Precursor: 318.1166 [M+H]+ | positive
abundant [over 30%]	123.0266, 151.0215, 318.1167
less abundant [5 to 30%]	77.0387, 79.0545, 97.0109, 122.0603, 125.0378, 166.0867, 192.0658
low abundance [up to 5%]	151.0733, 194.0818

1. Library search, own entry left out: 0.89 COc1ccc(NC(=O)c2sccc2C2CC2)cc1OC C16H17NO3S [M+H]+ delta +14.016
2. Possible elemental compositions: C14H20FNO4S (-1.2 ppm), C17H19NO3S (+2.4 ppm), C8H18F2N5O4P (+9.1 ppm), C17H16FNO4 (+9.4 ppm), C10H24NO6PS (+9.9 ppm); 50 CHNOPSFCl formulas within 10 ppm
3. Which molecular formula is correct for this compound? C17H19NO3S
4. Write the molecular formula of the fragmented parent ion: C17H20NO3S+
5. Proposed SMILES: COc1cc(C)c(NC(=O)c2sccc2C2CC2)cc1OC
6. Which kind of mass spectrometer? Bruker timsTOF Pro 2
7. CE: 20/40/60 eV combined
8. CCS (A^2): 173.5
